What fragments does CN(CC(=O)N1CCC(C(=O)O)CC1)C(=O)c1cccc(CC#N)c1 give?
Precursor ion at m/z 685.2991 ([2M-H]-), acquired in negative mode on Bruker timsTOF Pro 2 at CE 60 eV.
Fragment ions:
128.072,100 C6H10NO2-|181.099,6 C9H13N2O2-|187.088,3 C11H11N2O-|213.067,77 C12H9N2O2-|298.157,8 C17H20N3O2-|342.146,54 C18H20N3O4-
